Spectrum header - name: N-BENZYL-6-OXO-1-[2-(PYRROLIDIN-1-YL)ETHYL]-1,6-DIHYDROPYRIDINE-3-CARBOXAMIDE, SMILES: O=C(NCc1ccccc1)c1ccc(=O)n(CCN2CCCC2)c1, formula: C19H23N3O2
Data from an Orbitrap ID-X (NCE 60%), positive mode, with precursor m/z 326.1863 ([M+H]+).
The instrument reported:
mz  height
55.0542  35
56.0495  113
91.0542  390
94.0651  25
96.0443  34
98.0963  615
106.0286  55
109.0285  29
121.0522  47
122.0600  115
138.0549  23
150.0549  1000
177.0659  78
184.0759  28
253.0974  37
255.1130  980
